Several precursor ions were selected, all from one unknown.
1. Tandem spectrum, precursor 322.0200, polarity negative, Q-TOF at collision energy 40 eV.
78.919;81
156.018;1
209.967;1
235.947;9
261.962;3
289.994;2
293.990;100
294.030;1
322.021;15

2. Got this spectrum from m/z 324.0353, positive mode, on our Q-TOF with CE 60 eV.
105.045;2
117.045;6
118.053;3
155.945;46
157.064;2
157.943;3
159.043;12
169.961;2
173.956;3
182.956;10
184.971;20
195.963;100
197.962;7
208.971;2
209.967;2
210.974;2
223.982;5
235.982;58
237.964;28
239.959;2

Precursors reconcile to 323.0273 from 322.0200 as [M-H]-; 323.0280 from 324.0353 as [M+H]+.
1. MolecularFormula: C13H14BrN3O2
2. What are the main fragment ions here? from the [M-H]- precursor, 293.990 C11H9BrN3O2-; 261.962 C10H5BrN3O-; 235.947 C8H3BrN3O-; 78.919 Br-
3. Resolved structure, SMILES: COC1(C(=O)Nc2cnc3c(Br)cccn23)CCC1
4. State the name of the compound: N-{8-bromoimidazo[1,2-a]pyridin-3-yl}-1-methoxycyclobutane-1-carboxamide
